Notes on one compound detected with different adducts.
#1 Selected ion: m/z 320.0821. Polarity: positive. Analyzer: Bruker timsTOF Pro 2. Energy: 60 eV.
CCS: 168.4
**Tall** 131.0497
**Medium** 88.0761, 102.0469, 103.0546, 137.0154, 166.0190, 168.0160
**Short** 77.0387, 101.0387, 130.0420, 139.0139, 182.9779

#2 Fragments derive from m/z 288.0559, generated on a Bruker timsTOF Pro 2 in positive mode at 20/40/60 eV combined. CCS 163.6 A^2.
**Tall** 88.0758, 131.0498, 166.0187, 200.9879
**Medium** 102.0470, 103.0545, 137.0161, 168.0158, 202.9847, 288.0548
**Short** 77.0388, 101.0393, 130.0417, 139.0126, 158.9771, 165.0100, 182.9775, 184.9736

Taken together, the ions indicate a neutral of 319.0748 from 320.0821 as [M+H]+, 319.0748 from 288.0559 as [M+H-CH3OH]+.
1. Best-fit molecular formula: C14H19Cl2NO3
2. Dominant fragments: from the [M+H-CH3OH]+ precursor, 200.9879 C9H7Cl2O+; 137.0161 C8H6Cl+; 131.0498 C9H7O+; 88.0758 C4H10NO+; 77.0388 C6H5+
3. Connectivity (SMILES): c12c(Cl)cc(Cl)cc1C(N(C)CC(OC)OC)C(O)C2
